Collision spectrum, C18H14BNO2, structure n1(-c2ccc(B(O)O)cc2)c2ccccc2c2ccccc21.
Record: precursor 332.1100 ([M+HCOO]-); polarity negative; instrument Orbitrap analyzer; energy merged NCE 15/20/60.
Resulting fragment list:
mz,intensity,formula
42.9994,130,BO2-
44.9977,999,
286.1043,261,C18H13BNO2-
332.1098,35,
